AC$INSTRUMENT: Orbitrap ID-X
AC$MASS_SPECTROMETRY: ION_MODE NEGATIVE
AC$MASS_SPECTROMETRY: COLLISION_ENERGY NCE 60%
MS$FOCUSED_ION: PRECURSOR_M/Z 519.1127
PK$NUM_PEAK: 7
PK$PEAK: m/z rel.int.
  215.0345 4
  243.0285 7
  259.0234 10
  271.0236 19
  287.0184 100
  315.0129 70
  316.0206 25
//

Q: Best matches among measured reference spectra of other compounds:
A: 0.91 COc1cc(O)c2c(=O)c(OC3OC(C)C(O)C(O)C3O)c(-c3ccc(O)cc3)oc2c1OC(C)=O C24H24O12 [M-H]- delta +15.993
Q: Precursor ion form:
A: [M-H]-
Q: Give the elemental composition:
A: C24H24O13
Q: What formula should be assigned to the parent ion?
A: C24H23O13-
Q: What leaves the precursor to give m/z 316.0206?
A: C9H15O5
Q: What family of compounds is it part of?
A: Phenylpropanoids and polyketides > Flavonoids > Flavonoid glycosides
Q: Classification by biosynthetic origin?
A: Shikimates and Phenylpropanoids / Flavonoids / Flavonols
Q: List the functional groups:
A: ester, phenol, alcohol, methoxy, benzene ring
Q: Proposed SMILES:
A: COc1c(O)cc(-c2oc3cc(O)cc(O)c3c(=O)c2OC2OC(C)C(OC(C)=O)C(O)C2O)cc1O
Q: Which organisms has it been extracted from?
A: Syzygium cumini
